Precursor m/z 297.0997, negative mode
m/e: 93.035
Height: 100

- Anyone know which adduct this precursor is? [M-H]-
- Calculate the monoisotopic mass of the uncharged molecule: 298.1066
- Give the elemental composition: C15H14N4O3
- Any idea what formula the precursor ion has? C15H13N4O3-
- Write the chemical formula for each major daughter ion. 93.035 C6H5O-
- What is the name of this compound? 3-(phenoxymethyl)-N-[(1H-1,2,3-triazol-4-yl)methyl]furan-2-carboxamide
- Propose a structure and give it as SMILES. O=C(NCc1c[nH]nn1)c1occc1COc1ccccc1
- Which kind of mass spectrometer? Bruker timsTOF Pro 2
- CE: 60 eV
- CCS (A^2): 174.3
